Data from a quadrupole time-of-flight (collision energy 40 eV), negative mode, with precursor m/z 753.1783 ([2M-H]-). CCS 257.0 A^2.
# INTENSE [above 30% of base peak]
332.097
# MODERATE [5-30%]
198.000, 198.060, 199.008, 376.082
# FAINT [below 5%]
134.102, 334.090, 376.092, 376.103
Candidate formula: C18H19NO6S. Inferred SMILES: O=C(O)c1cc(S(=O)(=O)N(C)c2ccc(C)cc2C)cc2c1OCCO2.
